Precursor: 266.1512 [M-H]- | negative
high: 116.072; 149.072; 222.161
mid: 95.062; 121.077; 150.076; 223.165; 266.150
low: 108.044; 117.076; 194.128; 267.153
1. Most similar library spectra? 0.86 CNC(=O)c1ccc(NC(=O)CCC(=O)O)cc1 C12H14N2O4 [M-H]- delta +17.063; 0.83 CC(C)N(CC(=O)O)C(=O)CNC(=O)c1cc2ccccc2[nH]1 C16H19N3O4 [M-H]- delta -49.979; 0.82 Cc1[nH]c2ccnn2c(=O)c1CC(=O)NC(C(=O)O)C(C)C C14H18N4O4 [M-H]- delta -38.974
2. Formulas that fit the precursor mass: C13H21N3O3 (+0.7 ppm), C10H22FN3O4 (-3.6 ppm), C7H22N7O2P (+4.6 ppm), C12H26ClNO3 (-6.2 ppm), C13H21F4N (-9.5 ppm); 11 CHNOPSFCl formulas within 10 ppm
3. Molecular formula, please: C13H21N3O3
4. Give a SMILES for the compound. CCCN(CC(=O)O)C(=O)C(C)n1nc(C)cc1C
5. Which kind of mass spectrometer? Bruker timsTOF Pro 2
6. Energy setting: 20 eV
7. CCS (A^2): 166.7
